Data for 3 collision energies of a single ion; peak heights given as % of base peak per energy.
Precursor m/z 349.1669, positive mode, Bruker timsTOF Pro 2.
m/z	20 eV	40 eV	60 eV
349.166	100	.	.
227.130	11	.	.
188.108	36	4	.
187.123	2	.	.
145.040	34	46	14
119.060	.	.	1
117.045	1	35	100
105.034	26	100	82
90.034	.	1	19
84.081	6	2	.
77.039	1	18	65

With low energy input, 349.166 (C20H21N4O2+) is the prominent product ion; with high energy input, 117.045 (C7H5N2+) is.
Adduct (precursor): [M+H]+
Main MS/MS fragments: 227.130 C13H15N4+, 188.108 C12H14NO+, 145.040 C8H5N2O+, 117.045 C7H5N2+, 105.034 C7H5O+, 90.034 C6H4N+, 77.039 C6H5+
Top-ranked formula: C20H20N4O2
Suggested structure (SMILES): n1cn2cccc2cc1C(=O)NC1CCN(C(=O)c2ccccc2)CC1
